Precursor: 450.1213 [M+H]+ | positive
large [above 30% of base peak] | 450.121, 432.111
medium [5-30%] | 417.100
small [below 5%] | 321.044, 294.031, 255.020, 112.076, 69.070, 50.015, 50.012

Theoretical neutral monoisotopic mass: 449.1134. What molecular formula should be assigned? C19H21Cl2N7O2. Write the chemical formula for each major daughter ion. 432.111 C19H20Cl2N7O+; 417.100 C19H19Cl2N6O+. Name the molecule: JAK/HDAC-IN-1. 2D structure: O=C(CCCCCn1cc(Nc2ncc(Cl)c(Nc3ccc(Cl)cc3)n2)cn1)NO. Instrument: Orbitrap ID-X. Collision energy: NCE 20.
